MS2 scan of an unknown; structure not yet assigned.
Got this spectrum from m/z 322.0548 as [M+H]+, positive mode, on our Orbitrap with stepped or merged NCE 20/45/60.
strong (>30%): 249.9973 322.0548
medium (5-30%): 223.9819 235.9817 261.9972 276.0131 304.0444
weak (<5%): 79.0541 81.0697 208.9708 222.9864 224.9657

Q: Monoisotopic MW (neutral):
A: 321.0477
Q: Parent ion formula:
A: C14H17BrN3O+
Q: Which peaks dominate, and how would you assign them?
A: 304.0444 C14H15BrN3+; 276.0131 C12H11BrN3+; 261.9972 C11H9BrN3+; 249.9973 C10H9BrN3+; 235.9817 C9H7BrN3+
Q: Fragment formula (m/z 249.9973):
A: C10H9BrN3+
Q: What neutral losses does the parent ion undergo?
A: H2O (water) to 304.0444
Q: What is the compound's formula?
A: C14H16BrN3O
Q: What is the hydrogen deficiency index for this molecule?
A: 8
Q: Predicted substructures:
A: alcohol, aniline nitrogen, benzene ring, piperidine, pyrimidine, aryl bromide
Q: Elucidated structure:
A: OCC1CCCN(c2ncc3cc(Br)ccc3n2)C1
